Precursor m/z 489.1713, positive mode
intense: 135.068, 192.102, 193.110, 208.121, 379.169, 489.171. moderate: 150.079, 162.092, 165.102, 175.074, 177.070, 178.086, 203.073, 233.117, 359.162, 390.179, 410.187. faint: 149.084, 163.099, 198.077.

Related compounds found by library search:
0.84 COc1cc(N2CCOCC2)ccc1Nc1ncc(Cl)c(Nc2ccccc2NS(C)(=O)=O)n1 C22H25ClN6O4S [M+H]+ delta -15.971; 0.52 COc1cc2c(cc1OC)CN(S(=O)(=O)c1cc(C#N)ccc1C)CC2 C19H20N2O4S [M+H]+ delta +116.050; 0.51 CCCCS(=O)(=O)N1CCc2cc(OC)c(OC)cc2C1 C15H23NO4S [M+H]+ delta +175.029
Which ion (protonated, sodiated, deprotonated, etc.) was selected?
[M+H]+
Formulas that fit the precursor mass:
C12H29ClF3N8O5P (+0.2 ppm), C22H25FN6O4S (-0.4 ppm), C21H27ClF2N4O5 (+0.4 ppm), C21H26F6O6 (+1.4 ppm); 182 CHNOPSFCl formulas within 5 ppm
So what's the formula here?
C22H25FN6O4S
What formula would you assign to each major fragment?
410.187 C21H23FN6O2+; 379.169 C20H20FN6O+; 359.162 C20H19N6O+; 203.073 C10H8FN4+; 192.102 C11H14NO2+; 178.086 C10H12NO2+; 165.102 C9H13N2O+; 162.092 C10H12NO+
What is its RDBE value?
13
Enter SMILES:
COc1cc(N2CCOCC2)ccc1Nc1ncc(F)c(Nc2ccccc2NS(C)(=O)=O)n1
Instrument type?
Orbitrap ID-X
Energy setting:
stepped or merged NCE 20/45/60
